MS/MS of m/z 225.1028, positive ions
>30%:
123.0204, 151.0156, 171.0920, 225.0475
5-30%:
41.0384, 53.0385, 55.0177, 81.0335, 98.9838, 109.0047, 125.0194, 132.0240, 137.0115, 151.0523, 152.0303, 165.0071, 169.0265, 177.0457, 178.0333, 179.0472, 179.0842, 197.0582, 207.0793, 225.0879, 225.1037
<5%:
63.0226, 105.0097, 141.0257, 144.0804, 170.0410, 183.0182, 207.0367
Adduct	[M+H-H2O]+
Neutral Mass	242.1055
Formula	C14H14N2O2
Fragments	171.0920 C11H11N2+, 55.0177 C3H3O+, 41.0384 C3H5+
Smiles	O=C(O)C1CCC1n1cc(-c2ccccc2)cn1
Instrument	Orbitrap ID-X
Collision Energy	merged NCE 20/30/60
